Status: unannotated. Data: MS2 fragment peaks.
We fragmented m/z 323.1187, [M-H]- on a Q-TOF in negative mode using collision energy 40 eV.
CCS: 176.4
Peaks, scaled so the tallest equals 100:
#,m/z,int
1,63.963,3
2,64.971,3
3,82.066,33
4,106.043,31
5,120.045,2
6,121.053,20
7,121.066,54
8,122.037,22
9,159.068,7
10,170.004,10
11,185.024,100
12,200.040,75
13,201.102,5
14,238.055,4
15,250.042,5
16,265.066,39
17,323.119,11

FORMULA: C14H20N4O3S
SMILES: Cc1nnn(CC)c1CNS(=O)(=O)c1ccc(OC)cc1C
